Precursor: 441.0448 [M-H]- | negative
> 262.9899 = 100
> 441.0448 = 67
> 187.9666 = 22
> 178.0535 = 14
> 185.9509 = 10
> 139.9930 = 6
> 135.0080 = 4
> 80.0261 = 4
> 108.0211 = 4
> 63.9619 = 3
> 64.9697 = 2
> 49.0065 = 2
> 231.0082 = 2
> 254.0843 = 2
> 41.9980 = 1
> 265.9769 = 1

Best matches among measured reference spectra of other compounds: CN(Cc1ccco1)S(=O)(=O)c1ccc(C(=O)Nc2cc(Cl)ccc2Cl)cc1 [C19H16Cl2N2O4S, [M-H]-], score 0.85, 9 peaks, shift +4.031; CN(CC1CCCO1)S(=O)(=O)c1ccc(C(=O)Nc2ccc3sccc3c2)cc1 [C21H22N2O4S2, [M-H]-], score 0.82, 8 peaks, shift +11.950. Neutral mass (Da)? 442.0521. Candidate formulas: C19H20Cl2N2O4S (0.0 ppm), C12H13F3N6O7S (+0.5 ppm), C16H16FN4O6PS (+1.9 ppm), C20H16Cl2N6S (-3.0 ppm); 185 CHNOPSFCl formulas within 5 ppm. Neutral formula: C19H20Cl2N2O4S. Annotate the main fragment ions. 187.9666 C7H4Cl2NO-, 178.0535 C6H12NO3S-, 63.9619 O2S-. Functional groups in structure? amide; sulfonamide; benzene ring; morpholine; aryl chloride. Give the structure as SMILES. CC1CN(S(=O)(=O)c2ccc(C(=O)Nc3cc(Cl)cc(Cl)c3)cc2)CC(C)O1. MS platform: Orbitrap ID-X. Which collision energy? NCE 20/60 merged.
